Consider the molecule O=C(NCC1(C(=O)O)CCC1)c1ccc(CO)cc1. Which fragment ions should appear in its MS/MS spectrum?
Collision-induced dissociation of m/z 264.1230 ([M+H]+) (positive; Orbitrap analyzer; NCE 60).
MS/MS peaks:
55.0540 2.9, 79.0539 23.1, 89.0382 49.5, 95.0488 16.8, 107.0488 16.4,
125.0593 5.3, 135.0437 100.0
